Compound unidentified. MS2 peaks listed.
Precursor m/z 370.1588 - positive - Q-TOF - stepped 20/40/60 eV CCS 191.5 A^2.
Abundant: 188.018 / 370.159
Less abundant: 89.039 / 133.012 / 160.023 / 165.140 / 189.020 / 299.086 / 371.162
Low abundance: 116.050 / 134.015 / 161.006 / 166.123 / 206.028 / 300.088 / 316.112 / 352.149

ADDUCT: [M+H]+
FORMULA: C20H23N3O2S
SMILES: O=C(NCC1CC1)C1CCCN(C(=O)c2ncsc2-c2ccccc2)C1
